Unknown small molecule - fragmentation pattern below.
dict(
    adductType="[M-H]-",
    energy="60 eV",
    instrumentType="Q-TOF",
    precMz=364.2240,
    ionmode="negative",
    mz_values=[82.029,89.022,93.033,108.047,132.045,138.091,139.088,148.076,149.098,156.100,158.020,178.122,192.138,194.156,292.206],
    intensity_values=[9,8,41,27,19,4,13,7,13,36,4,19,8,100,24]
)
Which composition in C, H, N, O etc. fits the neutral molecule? C19H31N3O4. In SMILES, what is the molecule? C1CCC(CCC(=O)O)CN1C(=O)C1CCCN(C(=O)N2CCCC2)C1.
